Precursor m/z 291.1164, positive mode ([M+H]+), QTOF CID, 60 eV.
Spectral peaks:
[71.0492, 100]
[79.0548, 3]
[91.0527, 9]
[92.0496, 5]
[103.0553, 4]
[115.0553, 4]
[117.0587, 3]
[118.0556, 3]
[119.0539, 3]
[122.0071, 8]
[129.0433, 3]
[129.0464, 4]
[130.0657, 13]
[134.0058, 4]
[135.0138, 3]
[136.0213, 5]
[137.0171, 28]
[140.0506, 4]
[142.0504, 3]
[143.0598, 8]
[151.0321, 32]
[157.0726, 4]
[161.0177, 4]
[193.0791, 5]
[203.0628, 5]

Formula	C15H18N2O2S
Rdbe	8
Name	N-(3-cyano-6-methyl-4,5,6,7-tetrahydro-1-benzothiophen-2-yl)oxolane-2-carboxamide
Smiles	CC1CCc2c(sc(NC(=O)C3CCCO3)c2C#N)C1
